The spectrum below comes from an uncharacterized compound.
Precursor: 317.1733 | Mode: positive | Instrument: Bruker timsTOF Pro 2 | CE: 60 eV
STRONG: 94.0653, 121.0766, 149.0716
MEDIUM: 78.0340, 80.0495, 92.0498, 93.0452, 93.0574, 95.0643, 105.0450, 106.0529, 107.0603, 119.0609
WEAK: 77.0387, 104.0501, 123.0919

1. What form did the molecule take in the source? [M+H]+
2. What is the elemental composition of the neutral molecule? C15H20N6O2
3. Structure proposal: CN(C)c1ccncc1C(=O)NCC1CCOC1c1ncn[nH]1
